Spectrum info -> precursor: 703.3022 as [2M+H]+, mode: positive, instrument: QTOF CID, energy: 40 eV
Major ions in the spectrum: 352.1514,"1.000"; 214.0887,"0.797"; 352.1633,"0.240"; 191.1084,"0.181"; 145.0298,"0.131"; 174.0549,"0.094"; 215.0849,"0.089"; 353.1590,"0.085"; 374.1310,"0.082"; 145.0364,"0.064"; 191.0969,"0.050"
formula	C21H21NO4
smiles	c1c(C(=O)N2CCCC2c2cc(OC)ccc2OC)oc2ccccc12
